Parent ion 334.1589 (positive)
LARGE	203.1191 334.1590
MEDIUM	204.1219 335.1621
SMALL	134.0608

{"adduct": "[M+H]+", "formula": "C17H23N3O2S", "smiles": "NC(=O)c1cccc(CN2CCCC2C(=O)N2CCSCC2)c1", "instrument": "Bruker timsTOF Pro 2", "collision_energy": "20 eV", "ccs": "174.5"}
